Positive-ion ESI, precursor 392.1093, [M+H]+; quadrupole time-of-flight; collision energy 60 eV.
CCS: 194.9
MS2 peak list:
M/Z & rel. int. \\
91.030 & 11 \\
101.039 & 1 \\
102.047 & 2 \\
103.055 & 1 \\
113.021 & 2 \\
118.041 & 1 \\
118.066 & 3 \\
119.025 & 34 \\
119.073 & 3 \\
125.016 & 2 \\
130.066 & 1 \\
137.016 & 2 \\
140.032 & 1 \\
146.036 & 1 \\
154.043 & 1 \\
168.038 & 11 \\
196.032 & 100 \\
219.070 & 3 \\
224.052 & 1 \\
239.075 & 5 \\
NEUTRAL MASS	391.1011
PRECURSOR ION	C18H17ClF2N5O+
FRAGMENTS	168.038 C7H4F2N3+
FORMULA	C18H16ClF2N5O
RDBE	12
GROUPS	amide, secondary amine, benzene ring, pyridine, piperazine, aryl chloride
SMILES	O=C(c1ccc2nnc(C(F)F)n2c1)N1CCNC(c2ccccc2Cl)C1
